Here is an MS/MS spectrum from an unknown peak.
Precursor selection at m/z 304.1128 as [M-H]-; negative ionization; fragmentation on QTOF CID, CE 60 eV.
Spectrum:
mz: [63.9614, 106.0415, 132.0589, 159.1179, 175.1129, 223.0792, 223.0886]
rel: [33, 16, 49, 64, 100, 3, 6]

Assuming [M-H]-, what neutral mass results? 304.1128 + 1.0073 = 305.1201 Da.
How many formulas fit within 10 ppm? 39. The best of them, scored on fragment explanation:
C15H19N3O2S +0.9 ppm, 100%
C12H20FN3O3S -2.8 ppm, 100%
C13H24NO3PS -4.5 ppm, 100%
Rather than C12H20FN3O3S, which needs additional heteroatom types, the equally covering C15H19N3O2S is selected (+0.9 ppm, RDBE 8).
Interpreting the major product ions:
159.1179 C12H15-, loss of C3H3N3O2S
63.9614 O2S-, loss of C15H18N3
Substructures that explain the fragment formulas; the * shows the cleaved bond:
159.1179 *c1ccc(C2CCCCC2)cc1
ID: c1(S(=O)(=O)Cc2c[nH]nn2)ccc(C2CCCCC2)cc1  FORMULA: C15H19N3O2S
